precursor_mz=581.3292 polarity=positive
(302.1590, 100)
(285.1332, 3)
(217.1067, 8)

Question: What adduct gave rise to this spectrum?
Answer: [2M+Na]+
Question: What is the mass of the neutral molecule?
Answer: 279.1695
Question: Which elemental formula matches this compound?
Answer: C13H21N5O2
Question: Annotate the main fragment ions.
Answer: 302.1590 C13H21N5NaO2+; 285.1332 C13H18N4NaO2+; 217.1067 C9H14N4NaO+
Question: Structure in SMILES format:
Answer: CC(C)NC(=O)N1CCCC(c2cc(C(N)=O)[nH]n2)C1
Question: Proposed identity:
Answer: 3-(5-carbamoyl-1H-pyrazol-3-yl)-N-(propan-2-yl)piperidine-1-carboxamide
Question: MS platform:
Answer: Bruker timsTOF Pro 2
Question: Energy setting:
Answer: 20/40/60 eV combined
Question: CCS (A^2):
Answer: 234.7
